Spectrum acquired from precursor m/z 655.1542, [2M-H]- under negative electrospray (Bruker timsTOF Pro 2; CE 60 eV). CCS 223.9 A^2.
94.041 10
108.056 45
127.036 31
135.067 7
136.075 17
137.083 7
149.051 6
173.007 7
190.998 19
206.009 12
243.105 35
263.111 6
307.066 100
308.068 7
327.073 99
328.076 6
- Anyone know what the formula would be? C13H14F2N4O2S
- Which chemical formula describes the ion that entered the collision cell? C26H27F4N8O4S2-
- What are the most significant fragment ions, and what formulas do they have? 206.009 C7H6F2NO2S-, 190.998 C7H5F2O2S-, 127.036 C7H5F2-, 108.056 C5H6N3-, 94.041 C4H4N3-
- RDB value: 8
- Groups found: sulfonamide, benzene ring, pyrrolidine, aryl fluoride
- Structure, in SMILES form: Cc1cc(F)c(S(=O)(=O)N2CCC(c3nnc[nH]3)C2)cc1F
